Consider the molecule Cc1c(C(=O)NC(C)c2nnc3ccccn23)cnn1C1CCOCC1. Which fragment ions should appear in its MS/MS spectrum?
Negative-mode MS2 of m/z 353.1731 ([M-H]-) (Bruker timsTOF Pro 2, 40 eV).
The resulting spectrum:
mz,intensity
187.065,3
172.038,7
165.103,10
135.092,5
118.042,100
91.030,14
81.047,5
